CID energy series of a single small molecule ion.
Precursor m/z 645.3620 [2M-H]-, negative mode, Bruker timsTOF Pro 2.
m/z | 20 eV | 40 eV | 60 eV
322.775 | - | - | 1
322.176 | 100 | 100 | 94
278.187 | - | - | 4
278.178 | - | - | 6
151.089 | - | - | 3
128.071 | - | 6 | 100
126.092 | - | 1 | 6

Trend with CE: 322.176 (C16H24N3O4-) dominant early, 128.071 (C6H10NO2-) dominant late.
Q: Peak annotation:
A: 322.176 C16H24N3O4-, 128.071 C6H10NO2-
Q: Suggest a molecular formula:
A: C16H25N3O4
Q: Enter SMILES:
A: CC1(C(=O)O)CCN(C(=O)CCCc2nc(C(C)(C)C)no2)C1
